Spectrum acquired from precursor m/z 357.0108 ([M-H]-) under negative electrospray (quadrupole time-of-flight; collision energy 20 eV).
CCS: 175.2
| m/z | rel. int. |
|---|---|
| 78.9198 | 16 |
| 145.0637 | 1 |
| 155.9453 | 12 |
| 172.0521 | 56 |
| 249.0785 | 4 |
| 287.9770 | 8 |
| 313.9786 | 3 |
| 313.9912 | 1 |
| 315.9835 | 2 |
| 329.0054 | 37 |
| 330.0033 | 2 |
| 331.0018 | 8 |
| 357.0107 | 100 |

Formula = C14H11BrN6O
Smiles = Cc1nnnn1-c1cccc(NC(=O)c2cncc(Br)c2)c1
